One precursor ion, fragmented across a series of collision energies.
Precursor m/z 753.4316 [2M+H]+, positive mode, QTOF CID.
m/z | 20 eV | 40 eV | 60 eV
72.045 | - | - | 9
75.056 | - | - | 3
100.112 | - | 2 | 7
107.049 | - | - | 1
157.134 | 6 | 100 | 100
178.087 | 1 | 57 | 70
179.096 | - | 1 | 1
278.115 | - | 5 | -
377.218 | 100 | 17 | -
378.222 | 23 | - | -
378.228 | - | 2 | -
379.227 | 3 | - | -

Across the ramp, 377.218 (C19H29N4O4+) is the base peak at the low end and 157.134 (C8H17N2O+) at the high end.
- Key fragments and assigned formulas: 377.218 C19H29N4O4+; 178.087 C10H12NO2+; 157.134 C8H17N2O+
- What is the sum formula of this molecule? C19H28N4O4
- Propose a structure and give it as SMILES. CNC(=O)COc1ccc(CNC(=O)NCC(=O)NC2CCCCC2)cc1
